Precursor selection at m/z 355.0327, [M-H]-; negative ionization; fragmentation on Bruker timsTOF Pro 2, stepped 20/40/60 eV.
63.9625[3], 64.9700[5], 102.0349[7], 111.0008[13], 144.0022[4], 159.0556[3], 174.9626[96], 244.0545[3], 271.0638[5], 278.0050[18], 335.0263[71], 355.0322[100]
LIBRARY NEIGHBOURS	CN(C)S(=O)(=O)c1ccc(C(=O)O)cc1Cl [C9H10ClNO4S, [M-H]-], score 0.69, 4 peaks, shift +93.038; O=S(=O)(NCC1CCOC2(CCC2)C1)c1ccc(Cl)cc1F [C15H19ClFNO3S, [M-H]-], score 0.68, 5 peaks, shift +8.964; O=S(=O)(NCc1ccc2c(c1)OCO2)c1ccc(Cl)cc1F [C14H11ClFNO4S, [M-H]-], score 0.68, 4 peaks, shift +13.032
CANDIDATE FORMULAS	C15H14ClFN2O3S (+0.6 ppm), C13H13N2O8P (-2.7 ppm), C14H9N6O4P (-6.5 ppm); 159 CHNOPSFCl formulas within 10 ppm
FORMULA	C15H14ClFN2O3S
PRECURSOR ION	C15H13ClFN2O3S-
NEUTRAL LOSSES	FH (hydrogen fluoride) to 335.0263
SMILES	CNC(=O)c1cccc(CNS(=O)(=O)c2cccc(Cl)c2F)c1
